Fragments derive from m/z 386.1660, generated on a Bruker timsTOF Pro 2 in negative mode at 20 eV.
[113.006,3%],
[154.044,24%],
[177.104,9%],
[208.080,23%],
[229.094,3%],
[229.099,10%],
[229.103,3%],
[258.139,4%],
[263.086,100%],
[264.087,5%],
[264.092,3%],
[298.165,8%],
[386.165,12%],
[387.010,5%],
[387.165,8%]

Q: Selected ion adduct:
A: [M-H]-
Q: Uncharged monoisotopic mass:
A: 387.1729
Q: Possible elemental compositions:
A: C14H28F2N3O5P (-0.5 ppm), C10H27FN9O2PS (+0.7 ppm), C19H25N5O2S (+1.0 ppm), C15H33NO6S2 (-4.3 ppm), C16H21N9O3 (-8.9 ppm); 80 CHNOPSFCl formulas within 10 ppm
Q: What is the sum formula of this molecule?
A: C19H25N5O2S
Q: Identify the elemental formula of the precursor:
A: C19H24N5O2S-
Q: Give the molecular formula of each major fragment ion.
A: 263.086 C13H15N2O2S-; 177.104 C10H13N2O-; 154.044 C6H8N3S-
Q: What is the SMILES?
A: C=CCn1c(C)nnc1SC(C)C(=O)NCC(=O)Nc1c(C)cccc1C
